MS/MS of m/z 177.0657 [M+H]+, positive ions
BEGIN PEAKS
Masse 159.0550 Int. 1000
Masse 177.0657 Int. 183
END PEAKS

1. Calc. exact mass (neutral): 176.0586
2. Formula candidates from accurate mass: C9H8N2O2 (-0.9 ppm), C4H9ClN6 (+4.0 ppm)
3. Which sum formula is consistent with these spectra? C9H8N2O2
4. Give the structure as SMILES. Cc1nc(C(=O)O)c2ccccn12
5. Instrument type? Orbitrap ID-X
6. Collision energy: NCE 20%
